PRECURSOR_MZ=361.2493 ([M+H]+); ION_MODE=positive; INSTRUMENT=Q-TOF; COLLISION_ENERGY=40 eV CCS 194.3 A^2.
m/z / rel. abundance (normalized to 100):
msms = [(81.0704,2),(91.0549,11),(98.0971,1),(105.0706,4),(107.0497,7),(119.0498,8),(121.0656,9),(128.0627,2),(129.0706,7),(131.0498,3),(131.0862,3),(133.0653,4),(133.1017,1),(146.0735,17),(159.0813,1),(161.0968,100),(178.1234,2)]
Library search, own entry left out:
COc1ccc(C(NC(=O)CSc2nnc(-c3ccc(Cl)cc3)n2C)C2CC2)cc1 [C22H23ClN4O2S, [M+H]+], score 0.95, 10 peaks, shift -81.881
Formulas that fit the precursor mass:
C21H32N2O3 (+2.0 ppm), C11H30F2N8O3 (+3.1 ppm), C16H30F2N6O (-8.0 ppm); 21 CHNOPSFCl formulas within 10 ppm
So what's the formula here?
C21H32N2O3
Can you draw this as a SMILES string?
O(C(C)C)C1CCC(NC(=O)NC(c2ccc(OC)cc2)C2CC2)CC1
